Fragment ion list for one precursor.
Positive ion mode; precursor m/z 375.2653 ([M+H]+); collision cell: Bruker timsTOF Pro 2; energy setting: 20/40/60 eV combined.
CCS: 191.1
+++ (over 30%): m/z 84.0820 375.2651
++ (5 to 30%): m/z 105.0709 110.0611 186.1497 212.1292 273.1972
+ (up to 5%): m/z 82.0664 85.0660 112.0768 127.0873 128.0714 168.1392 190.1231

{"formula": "C22H34N2O3", "groups": "urea, benzene ring, piperidine", "smiles": "Cc1cccc(C(C)(C)CNC(=O)N2CCC(OCC3CCCO3)CC2)c1", "name": "N-[2-methyl-2-(3-methylphenyl)propyl]-4-[(oxolan-2-yl)methoxy]piperidine-1-carboxamide"}
